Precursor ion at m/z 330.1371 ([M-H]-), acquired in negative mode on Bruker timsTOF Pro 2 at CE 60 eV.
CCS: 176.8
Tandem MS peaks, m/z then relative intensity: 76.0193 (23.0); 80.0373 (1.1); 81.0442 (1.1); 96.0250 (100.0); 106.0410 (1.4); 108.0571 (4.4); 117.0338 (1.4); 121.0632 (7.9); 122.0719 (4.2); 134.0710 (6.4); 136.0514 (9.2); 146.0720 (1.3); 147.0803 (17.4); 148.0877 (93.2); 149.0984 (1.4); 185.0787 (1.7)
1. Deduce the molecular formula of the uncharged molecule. C16H18FN5O2
2. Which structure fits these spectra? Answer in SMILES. c1cc(C(=O)NCC2CCC(c3nc(C4CC4)n[nH]3)O2)c(F)cn1
